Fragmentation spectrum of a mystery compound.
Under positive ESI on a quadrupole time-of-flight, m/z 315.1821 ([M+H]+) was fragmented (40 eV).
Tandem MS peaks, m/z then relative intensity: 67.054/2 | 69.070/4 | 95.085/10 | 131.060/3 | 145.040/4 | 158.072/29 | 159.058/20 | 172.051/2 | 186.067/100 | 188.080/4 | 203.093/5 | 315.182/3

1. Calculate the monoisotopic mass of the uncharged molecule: 314.1743
2. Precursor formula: C17H23N4O2+
3. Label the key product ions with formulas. 203.093 C10H11N4O+, 186.067 C10H8N3O+, 158.072 C9H8N3+, 145.040 C8H5N2O+, 95.085 C7H11+
4. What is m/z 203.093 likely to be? C10H11N4O+
5. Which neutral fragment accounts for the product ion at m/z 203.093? C7H12O
6. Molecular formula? C17H22N4O2
7. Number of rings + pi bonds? 9
8. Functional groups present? amide, pyridine, pyrazole
9. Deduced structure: Cn1cc(-c2ncccc2C(=O)NC2CCOC(C)(C)C2)cn1
